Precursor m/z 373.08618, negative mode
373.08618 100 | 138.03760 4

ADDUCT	[M-H]-
FORMULA	C18H18N2O5S
FRAGMENTS	138.03760 C7H8NS-
GROUPS	amide; lactam; benzene ring; morpholine; thiophene
SMILES	O=C(Nc1ccc2c(c1)OCCO2)C1COCC(=O)N1Cc1cccs1
INSTRUMENT	Orbitrap ID-X
COLLISION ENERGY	20% (normalized)
